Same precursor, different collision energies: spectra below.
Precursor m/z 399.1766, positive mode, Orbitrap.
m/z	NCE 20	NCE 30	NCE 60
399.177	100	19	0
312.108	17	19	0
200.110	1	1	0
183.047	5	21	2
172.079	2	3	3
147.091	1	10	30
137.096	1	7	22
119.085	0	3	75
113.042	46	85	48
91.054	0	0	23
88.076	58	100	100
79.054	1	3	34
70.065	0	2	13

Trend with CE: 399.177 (C19H31N2O3S2+) dominant early, 88.076 (C4H10NO+) dominant late.
Adduct: [M+H]+
Fragments: 312.108 C15H22NO2S2+, 183.047 C9H11O2S+, 137.096 C9H13O+, 119.085 C9H11+, 113.042 C6H9S+, 88.076 C4H10NO+, 70.065 C4H8N+
Formula: C19H30N2O3S2
Smiles: Cc1cc(C)c(S(=O)(=O)NCC2(N3CCOCC3)CCSCC2)cc1C
